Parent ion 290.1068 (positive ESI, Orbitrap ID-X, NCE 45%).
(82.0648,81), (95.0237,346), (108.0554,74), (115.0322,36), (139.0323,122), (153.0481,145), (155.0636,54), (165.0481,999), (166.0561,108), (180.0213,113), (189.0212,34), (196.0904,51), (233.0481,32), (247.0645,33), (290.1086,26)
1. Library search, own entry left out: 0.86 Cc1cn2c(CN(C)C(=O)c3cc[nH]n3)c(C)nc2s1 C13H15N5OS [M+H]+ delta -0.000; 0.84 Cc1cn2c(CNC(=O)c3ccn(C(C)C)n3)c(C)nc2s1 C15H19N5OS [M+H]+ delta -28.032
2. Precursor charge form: [M+H]+
3. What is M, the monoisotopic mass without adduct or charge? 289.0997
4. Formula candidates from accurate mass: C12H17ClFN3O2 (+0.7 ppm), C13H15N5OS (-0.7 ppm), C11H17FN3O3P (+1.3 ppm), C12H19NO5S (+3.9 ppm); 17 CHNOPSFCl formulas within 5 ppm
5. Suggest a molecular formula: C13H15N5OS
6. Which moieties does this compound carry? amide, imidazole, pyrazole, thiazole
7. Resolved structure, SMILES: Cc1cn2c(CN(C)C(=O)c3cn[nH]c3)c(C)nc2s1
